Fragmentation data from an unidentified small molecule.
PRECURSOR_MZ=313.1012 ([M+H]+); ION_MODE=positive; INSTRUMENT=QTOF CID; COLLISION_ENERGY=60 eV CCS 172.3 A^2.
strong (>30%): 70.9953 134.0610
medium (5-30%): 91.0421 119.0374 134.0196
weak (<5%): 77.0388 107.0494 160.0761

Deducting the [M+H]+ adduct from the precursor gives 313.1012 - 1.0073 = 312.0939 Da.
Of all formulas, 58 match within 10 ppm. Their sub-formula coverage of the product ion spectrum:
C10H16N8S2 0.0 ppm, 100%
C17H16N2O2S +2.2 ppm, 100%
C12H17ClN6S +4.9 ppm, 100%
C9H12F4N6O2 -6.0 ppm, 100%
C10H16N8S2 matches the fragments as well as C17H16N2O2S; still, the formula is C17H16N2O2S (+2.2 ppm, RDBE 11).
Major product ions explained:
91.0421 C6H5N+, loss of C11H12NO2S
77.0388 C6H5+, loss of C11H12N2O2S; phenyl
Candidate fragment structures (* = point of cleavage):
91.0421 *c1ccc(C)cn1
77.0388 *c1ccc(*)cc1
Spectrum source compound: COc1ccc(-c2nc(COc3ccc(C)cn3)cs2)cc1, C17H16N2O2S.
